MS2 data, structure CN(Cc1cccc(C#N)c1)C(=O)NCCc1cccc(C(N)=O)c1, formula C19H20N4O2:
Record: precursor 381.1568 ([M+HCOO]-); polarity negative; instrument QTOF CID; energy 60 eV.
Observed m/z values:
[(102.0349; 100), (134.0633; 33), (146.0608; 9), (183.0191; 9), (184.0312; 8), (190.0692; 6)]
